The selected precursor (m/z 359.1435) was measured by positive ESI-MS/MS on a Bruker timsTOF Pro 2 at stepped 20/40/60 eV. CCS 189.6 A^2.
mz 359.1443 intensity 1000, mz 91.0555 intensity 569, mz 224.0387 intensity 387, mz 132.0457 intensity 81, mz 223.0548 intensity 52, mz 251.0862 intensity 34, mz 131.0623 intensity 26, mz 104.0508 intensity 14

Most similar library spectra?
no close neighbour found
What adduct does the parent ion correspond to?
[M+H]+
Exact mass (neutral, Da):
358.1351
Determine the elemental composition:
C19H22N2O3S
Neutral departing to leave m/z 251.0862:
C7H8O
Signature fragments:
91.0555 = benzyl/tropylium
Which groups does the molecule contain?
amide, aniline nitrogen, sulfonamide, benzene ring
Suggested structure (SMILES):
CCN(Cc1ccccc1)C(=O)c1ccc(N2CCCS2(=O)=O)cc1
Title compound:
N-benzyl-4-(1,1-dioxo-1lambda6,2-thiazolidin-2-yl)-N-ethylbenzamide
